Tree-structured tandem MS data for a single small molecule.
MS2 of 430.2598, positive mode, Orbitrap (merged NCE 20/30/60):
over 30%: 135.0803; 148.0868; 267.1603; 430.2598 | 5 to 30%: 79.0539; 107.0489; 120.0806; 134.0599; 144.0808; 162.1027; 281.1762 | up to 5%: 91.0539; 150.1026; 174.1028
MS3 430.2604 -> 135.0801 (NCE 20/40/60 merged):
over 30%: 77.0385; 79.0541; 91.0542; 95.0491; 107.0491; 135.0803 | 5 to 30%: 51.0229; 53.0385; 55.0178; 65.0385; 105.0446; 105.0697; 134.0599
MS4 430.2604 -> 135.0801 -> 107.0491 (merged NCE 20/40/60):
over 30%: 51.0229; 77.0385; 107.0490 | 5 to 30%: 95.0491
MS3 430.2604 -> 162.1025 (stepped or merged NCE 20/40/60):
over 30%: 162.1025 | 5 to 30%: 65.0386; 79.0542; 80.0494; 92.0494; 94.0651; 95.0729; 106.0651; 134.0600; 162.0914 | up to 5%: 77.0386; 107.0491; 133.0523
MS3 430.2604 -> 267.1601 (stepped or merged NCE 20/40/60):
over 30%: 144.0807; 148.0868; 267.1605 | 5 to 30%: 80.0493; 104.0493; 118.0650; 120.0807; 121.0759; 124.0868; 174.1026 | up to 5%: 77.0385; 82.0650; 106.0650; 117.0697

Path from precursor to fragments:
C26H32N5O+ -(C17H21N5)-> C9H11O+ -(C2H4)-> C7H7O+
C26H32N5O+ -(C17H20N2O)-> C9H12N3+
C26H32N5O+ -(C10H13NO)-> C16H19N4+
adduct: [M+H]+
formula: C26H31N5O
smiles: CCOc1cccc(CN2CCc3nc(N4CCN(c5ccccc5)CC4)ncc3C2)c1
name: 1-{6-[(3-ETHOXYPHENYL)METHYL]-5H,6H,7H,8H-PYRIDO[4,3-D]PYRIMIDIN-2-YL}-4-PHENYLPIPERAZINE
